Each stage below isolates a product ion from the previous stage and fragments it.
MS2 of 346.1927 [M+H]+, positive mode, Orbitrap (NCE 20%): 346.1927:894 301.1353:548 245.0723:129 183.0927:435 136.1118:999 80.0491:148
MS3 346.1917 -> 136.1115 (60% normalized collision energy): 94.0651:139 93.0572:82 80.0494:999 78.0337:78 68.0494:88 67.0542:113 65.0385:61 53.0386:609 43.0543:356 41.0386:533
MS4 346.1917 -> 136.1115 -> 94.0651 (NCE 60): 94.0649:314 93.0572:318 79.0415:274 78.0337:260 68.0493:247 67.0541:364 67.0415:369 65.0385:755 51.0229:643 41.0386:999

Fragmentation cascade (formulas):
C19H25FN3O2+ -(C10H11FN2O2)-> C9H14N+ -(C3H6)-> C6H8N+
Anyone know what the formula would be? C19H24FN3O2. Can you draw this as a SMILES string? CC(C)CC(C(=O)Nc1ccc(F)c(C(=O)N(C)C)c1)n1cccc1.
